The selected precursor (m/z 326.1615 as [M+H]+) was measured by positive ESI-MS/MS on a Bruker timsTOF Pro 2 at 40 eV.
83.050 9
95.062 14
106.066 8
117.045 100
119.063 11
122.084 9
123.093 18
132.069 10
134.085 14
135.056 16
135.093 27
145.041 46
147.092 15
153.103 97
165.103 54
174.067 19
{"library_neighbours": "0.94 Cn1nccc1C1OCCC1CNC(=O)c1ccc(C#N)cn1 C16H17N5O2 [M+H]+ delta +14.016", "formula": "C17H19N5O2", "name": "5-cyano-6-methyl-N-{[(2R,3S)-2-(1-methyl-1H-pyrazol-5-yl)oxolan-3-yl]methyl}pyridine-2-carboxamide", "smiles": "C(=O)(NCC1CCOC1c1ccnn1C)c1ccc(C#N)c(C)n1"}
